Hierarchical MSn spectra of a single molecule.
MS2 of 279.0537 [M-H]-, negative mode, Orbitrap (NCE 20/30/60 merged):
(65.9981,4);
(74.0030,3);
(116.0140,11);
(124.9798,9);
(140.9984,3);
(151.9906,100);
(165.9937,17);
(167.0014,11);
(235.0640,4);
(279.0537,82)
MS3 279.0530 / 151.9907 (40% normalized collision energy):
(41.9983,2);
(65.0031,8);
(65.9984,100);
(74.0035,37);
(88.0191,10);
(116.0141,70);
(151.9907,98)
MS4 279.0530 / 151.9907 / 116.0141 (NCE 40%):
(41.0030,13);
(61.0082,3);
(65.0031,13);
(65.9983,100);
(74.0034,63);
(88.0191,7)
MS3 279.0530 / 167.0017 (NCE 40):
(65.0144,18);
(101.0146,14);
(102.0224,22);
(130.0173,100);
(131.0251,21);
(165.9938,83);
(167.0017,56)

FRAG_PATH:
C13H12ClN2O3-, minus C6H9NO2 gives C7H3ClNO-, minus ClH gives C7H2NO-
C13H12ClN2O3-, minus C6H8O2 gives C7H4ClN2O-
{"formula": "C13H13ClN2O3", "smiles": "O=C(O)C1CCN(c2noc3ccc(Cl)cc23)CC1"}
